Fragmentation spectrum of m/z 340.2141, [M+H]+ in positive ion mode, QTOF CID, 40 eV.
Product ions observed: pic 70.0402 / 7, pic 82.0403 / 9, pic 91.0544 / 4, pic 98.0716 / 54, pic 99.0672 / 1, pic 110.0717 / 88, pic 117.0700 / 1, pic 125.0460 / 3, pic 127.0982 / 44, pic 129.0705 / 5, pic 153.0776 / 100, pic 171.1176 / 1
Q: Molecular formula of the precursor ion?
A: C19H26N5O+
Q: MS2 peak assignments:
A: 153.0776 C6H9N4O+; 129.0705 C10H9+; 127.0982 C5H11N4+; 110.0717 C5H8N3+; 98.0716 C4H8N3+; 91.0544 C7H7+; 82.0403 C3H4N3+; 70.0402 C2H4N3+
Q: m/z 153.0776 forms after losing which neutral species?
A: C13H17N
Q: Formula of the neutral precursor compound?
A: C19H25N5O
Q: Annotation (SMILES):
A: CCn1cnnc1CNC(=O)N1CC2CCCCC21c1ccccc1
